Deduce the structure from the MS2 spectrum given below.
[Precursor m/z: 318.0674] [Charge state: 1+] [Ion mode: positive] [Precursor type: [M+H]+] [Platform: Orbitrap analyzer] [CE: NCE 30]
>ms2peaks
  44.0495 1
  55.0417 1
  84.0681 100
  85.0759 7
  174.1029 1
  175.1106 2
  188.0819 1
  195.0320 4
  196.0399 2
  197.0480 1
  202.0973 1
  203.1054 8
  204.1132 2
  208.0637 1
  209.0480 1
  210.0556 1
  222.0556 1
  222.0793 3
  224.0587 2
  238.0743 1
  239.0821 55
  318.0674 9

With [M+H]+ as the ion type, we get M = 318.0674 - 1.0073 = 317.0601.
34 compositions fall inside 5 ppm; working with C12H16ClN3O3S (+0.1 ppm; RDBE 6).
Top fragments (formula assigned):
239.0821 C11H14ClN3O+, loss of CH3O2S
203.1054 C11H13N3O+, loss of CH4ClO2S
195.0320 C9H8ClN2O+, loss of C3H9NO2S
85.0759 C4H9N2+, loss of C8H8ClNO3S
84.0681 C4H8N2+, loss of C8H9ClNO3S
The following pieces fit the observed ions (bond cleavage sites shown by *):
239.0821 *Nc1c(Cl)ccc(OCC2=NCCN2)c1C
203.1054 *Nc1c(*)ccc(OCC2=NCCN2)c1C
85.0759 *CC1=NCCN1
84.0681 *CC1=NCCN1
Compound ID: Dabuzalgron; molecular formula C12H16ClN3O3S; SMILES Cc1c(OCC2=NCCN2)ccc(Cl)c1NS(C)(=O)=O
